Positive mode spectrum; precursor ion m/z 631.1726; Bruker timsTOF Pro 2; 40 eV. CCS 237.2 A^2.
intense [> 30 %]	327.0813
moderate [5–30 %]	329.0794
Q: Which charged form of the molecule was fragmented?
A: [2M+Na]+
Q: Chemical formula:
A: C12H20N2O3S2
